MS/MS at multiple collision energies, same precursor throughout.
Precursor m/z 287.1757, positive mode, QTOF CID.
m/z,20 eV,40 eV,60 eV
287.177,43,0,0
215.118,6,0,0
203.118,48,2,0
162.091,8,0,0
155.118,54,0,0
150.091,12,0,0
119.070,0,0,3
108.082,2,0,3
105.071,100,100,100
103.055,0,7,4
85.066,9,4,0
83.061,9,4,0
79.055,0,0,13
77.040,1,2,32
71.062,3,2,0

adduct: [M+H]+
formula: C17H22N2O2
name: N-(2-cyanoethyl)-2-(3-methylphenyl)-N-(oxan-4-yl)acetamide
smiles: Cc1cccc(CC(=O)N(CCC#N)C2CCOCC2)c1
